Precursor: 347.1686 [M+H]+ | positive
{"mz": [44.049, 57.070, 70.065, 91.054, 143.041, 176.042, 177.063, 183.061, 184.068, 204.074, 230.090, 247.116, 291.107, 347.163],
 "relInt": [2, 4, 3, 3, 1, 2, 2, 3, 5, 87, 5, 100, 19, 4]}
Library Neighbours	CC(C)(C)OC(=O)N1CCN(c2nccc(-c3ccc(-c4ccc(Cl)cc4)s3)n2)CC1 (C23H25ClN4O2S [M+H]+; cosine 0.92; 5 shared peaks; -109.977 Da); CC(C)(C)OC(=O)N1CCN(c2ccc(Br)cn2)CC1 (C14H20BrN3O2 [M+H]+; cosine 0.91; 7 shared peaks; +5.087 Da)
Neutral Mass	346.1617
Candidate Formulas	C17H27FO4S (-0.2 ppm), C15H29F3OS2 (+0.4 ppm), C15H21F3N4O2 (-1.0 ppm), C18H20F2N4O (+2.3 ppm), C18H23FN4S (-4.1 ppm); 28 CHNOPSFCl formulas within 5 ppm
Formula	C15H21F3N4O2
Fragments	291.107 C11H14F3N4O2+, 247.116 C10H14F3N4+, 230.090 C10H11F3N3+, 204.074 C8H9F3N3+, 184.068 C8H8F2N3+
Diagnostic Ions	57.070 = butyl cation
Smiles	Cc1cc(C(F)(F)F)nc(N2CCN(C(=O)OC(C)(C)C)CC2)n1
Name	tert-butyl 4-[4-methyl-6-(trifluoromethyl)pyrimidin-2-yl]piperazine-1-carboxylate
Instrument	Orbitrap ID-X
Collision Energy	merged NCE 20/30/60
